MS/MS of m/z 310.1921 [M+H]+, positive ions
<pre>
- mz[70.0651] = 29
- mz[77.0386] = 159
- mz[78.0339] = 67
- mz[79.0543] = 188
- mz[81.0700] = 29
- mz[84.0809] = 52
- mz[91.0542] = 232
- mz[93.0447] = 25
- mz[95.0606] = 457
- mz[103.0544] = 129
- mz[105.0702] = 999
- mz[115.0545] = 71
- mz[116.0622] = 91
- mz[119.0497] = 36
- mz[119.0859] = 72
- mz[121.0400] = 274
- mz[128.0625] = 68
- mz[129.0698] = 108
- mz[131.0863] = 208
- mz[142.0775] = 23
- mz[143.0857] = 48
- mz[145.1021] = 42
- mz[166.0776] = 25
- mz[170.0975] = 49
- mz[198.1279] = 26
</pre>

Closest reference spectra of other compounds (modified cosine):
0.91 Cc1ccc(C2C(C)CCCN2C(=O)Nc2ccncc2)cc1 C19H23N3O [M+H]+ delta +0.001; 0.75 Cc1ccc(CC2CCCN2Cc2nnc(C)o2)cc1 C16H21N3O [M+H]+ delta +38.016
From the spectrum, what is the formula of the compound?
C19H23N3O
Looking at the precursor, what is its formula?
C19H24N3O+
Going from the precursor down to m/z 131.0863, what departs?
C9H13N3O
Compound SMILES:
O=C(Nc1ccncc1)N1CCCCCC1c1cccc(C)c1
Name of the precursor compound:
2-(3-methylphenyl)-N-(pyridin-4-yl)azepane-1-carboxamide
Which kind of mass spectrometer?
Bruker timsTOF Pro 2
CE:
60 eV
CCS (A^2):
179.7
